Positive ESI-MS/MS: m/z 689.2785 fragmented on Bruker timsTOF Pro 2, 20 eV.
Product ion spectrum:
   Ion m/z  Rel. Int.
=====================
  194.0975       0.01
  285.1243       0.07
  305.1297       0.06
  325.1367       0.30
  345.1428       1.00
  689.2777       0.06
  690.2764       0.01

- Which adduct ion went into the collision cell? [2M+H]+
- Anyone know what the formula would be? C16H19F3N2O3
- Groups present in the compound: amide; lactam; benzene ring; trifluoromethyl
- Structure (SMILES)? CCC(CNC(=O)C1CCC(=O)N1)Oc1ccccc1C(F)(F)F
